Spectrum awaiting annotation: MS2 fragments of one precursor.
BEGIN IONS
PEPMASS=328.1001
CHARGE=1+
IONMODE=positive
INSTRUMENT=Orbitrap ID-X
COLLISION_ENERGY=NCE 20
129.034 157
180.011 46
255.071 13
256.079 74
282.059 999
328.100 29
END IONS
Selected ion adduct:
[M+H]+
Which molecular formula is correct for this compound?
C18H17NO3S
Canonical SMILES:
CCOC(=O)c1c(NC(=O)C#Cc2ccccc2)sc(C)c1C
